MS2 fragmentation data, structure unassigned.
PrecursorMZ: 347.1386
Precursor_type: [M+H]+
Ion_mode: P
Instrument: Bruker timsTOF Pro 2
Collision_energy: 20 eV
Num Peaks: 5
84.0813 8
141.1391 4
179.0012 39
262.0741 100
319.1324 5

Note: [M+H]+ assumed; M = 347.1386 - 1.0073 = 346.1313 Da.
78 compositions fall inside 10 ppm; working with C16H19ClN6O (+1.3 ppm; RDBE 10).
Peak-by-peak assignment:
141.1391 C8H17N2+, loss of C8H3ClN4O
84.0813 C5H10N+, loss of C11H10ClN5O
The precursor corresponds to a C16H19ClN6O species with structure O=C(c1ccc(-n2cnnn2)cc1Cl)N(CC1CCCN1)C1CC1.
